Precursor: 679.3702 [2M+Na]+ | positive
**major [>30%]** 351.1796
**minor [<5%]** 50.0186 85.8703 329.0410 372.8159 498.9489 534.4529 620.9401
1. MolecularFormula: C18H24N4O2
2. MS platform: Bruker timsTOF Pro 2
3. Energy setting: 20 eV
4. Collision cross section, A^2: 253.2
